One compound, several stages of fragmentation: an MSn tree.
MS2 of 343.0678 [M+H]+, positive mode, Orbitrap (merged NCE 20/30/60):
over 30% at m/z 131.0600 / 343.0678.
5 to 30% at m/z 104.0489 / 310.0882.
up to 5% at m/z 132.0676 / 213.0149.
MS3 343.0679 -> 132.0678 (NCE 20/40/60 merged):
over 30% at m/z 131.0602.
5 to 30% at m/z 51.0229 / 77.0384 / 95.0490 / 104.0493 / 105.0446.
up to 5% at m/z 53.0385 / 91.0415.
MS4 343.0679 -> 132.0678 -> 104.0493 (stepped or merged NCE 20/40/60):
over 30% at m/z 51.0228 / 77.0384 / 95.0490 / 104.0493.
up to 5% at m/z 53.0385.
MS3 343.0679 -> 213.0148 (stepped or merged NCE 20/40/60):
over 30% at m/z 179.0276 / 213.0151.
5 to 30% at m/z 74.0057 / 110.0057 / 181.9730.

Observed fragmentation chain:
C16H15N4OS2+ -(C8H7N2OS2)-> C8H8N2+ -(CH2N)-> C7H6N+
C16H15N4OS2+ -(C8H6N2)-> C8H9N2OS2+
{"formula": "C16H14N4OS2", "smiles": "Cc1cc2c(=O)n(C)c(SCc3nc4ccccc4[nH]3)nc2s1"}
